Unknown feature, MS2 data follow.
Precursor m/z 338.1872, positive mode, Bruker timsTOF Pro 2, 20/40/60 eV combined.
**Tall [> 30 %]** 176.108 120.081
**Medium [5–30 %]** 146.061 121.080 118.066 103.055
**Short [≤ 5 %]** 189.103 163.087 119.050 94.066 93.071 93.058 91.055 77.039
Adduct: [M+H]+
Monoisotopic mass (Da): 337.1790
What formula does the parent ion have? C20H24N3O2+
Elemental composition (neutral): C20H23N3O2
Give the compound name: N-[1-(4-propanamidophenyl)ethyl]-2,3-dihydro-1H-isoindole-2-carboxamide
Elucidated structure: CCC(=O)Nc1ccc(C(C)NC(=O)N2Cc3ccccc3C2)cc1
